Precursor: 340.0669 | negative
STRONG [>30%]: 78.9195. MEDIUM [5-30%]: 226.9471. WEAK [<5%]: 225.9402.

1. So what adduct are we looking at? [M-H]-
2. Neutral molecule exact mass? 341.0739
3. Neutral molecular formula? C14H20BrN3O2
4. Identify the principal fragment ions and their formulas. 226.9471 C7H4BrN2O2-, 78.9195 Br-
5. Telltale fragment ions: 78.9195 = bromide
6. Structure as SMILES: CCC1CCCN1C(=O)Nc1cnc(OC)c(Br)c1C
7. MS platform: Bruker timsTOF Pro 2
8. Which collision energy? 60 eV
9. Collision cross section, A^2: 174.8
